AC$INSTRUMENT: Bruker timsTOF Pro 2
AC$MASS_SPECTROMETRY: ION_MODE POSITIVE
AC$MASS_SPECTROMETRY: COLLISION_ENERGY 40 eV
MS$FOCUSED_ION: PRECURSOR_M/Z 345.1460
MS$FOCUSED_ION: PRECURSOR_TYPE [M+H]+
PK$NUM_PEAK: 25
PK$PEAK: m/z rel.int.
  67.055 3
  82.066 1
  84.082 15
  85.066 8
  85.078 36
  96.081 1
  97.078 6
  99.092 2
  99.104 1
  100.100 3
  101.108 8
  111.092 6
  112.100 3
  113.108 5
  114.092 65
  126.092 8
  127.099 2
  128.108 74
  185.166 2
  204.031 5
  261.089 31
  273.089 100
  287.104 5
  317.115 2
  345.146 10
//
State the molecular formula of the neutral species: C13H23F3N2O3S. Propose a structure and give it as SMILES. CC1CN(C2CCOCC2)CCN1S(=O)(=O)CCC(F)(F)F.
